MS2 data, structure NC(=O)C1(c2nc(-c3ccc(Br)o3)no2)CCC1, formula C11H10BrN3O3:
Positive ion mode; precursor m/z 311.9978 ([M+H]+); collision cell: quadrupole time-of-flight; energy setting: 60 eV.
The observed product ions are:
s [30-100%]: 98.060 80.050 79.029
m [5-30%]: 184.936 143.047 70.065
w [0-5%]: 104.050
CCS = 158.5
